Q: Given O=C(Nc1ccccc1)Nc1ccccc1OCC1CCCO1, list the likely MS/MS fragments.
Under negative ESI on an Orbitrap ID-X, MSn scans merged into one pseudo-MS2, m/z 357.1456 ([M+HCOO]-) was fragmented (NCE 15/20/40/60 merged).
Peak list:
intense [30-100%]: 92.0505 107.0376 108.0455 192.1026 311.1392 | moderate [5-30%]: 44.9977 146.0611 174.0923 | faint [0-5%]: 93.0346 118.0299 120.0455 134.0611
